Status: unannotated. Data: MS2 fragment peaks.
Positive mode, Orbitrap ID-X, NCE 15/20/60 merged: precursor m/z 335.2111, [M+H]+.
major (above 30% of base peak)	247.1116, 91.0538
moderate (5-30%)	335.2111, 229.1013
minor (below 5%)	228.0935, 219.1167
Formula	C22H26N2O
Smiles	CN(C)CCNCc1c(OCc2ccccc2)ccc2ccccc12
